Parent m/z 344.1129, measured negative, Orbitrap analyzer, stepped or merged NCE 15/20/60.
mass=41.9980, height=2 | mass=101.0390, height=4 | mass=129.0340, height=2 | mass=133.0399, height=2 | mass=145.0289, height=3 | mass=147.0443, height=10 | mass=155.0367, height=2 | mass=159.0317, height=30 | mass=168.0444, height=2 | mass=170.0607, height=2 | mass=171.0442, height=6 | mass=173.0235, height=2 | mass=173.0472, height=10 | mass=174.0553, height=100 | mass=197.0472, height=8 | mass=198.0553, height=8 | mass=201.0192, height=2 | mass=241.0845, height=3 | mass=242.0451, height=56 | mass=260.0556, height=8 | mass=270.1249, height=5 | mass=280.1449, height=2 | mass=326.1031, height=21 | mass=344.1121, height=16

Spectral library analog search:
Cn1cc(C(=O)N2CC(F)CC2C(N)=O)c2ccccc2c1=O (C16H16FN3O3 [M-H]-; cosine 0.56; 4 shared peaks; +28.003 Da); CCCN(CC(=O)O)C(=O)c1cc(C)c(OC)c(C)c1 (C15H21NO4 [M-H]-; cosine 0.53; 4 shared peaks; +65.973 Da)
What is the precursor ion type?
[M-H]-
Neutral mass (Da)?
345.1212
Empirical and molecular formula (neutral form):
C18H19NO6
Annotated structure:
CC1=C(C(=O)OCC2CCCO2)C2(O)C(=O)c3ccccc3C2(O)N1
